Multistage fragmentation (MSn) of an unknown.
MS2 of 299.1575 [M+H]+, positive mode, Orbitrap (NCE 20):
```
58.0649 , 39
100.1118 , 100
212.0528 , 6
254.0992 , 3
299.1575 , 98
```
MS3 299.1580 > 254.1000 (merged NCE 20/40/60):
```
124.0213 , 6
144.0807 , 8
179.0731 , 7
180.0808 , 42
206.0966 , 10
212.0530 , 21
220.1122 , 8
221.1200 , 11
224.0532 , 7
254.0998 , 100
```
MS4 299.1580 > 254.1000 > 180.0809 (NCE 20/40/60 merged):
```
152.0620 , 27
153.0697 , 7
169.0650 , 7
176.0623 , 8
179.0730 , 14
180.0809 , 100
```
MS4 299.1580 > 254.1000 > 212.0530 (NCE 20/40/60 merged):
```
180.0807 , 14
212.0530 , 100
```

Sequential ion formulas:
C18H23N2S+ -(C2H7N)-> C16H16NS+ -(C3H6S)-> C13H10N+
C18H23N2S+ -(C2H7N)-> C16H16NS+ -(C3H6)-> C13H10NS+
Neutral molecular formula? C18H22N2S
What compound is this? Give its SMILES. CC(CN(C)C)CN1c2ccccc2Sc2ccccc21
Compound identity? trimeprazine
